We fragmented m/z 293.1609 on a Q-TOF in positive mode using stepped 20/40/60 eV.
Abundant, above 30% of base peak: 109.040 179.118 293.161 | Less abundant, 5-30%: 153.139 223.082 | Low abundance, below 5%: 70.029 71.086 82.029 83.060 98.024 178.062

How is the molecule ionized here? [M+H]+
Ion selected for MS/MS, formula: C14H21N4O3+
Q: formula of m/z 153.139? C9H17N2+
Based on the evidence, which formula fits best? C14H20N4O3
Suggested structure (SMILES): Cc1c(C(=O)NC2CC(=O)NC2=O)cnn1CCC(C)C
